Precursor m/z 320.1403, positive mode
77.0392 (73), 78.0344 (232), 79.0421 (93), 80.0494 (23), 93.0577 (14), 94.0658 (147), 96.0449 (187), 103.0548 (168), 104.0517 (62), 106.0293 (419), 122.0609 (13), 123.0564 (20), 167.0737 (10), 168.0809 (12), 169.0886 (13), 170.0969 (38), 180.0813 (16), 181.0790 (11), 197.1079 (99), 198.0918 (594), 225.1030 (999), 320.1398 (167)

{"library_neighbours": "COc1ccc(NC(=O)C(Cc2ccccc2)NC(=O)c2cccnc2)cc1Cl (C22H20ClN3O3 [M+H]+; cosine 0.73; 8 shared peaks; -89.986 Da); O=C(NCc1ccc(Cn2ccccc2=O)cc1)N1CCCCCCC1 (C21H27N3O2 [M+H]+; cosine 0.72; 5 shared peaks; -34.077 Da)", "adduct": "[M+H]+", "neutral_mass": "319.1321", "formula": "C19H17N3O2", "diagnostic_ions": "77.0392 = phenyl", "smiles": "O=C(NC(Cn1ccccc1=O)c1ccccc1)c1ccncc1", "instrument": "Bruker timsTOF Pro 2", "collision_energy": "stepped 20/40/60 eV", "ccs": "180.6"}
